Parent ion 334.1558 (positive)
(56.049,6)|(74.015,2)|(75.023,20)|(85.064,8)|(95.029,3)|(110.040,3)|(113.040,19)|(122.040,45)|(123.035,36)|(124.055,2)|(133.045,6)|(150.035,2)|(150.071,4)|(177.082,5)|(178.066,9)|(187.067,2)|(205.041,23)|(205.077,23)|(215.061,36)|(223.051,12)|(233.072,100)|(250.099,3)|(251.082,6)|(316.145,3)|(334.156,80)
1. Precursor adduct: [M+H]+
2. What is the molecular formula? C17H20FN3O3
3. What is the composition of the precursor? C17H21FN3O3+
4. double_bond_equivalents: 9
5. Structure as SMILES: CCOc1cn(-c2ccc(F)cc2)nc1C(=O)NCC1CCCO1
6. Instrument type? Orbitrap ID-X, MSn scans merged into one pseudo-MS2
7. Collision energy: merged NCE 20/30/40/60
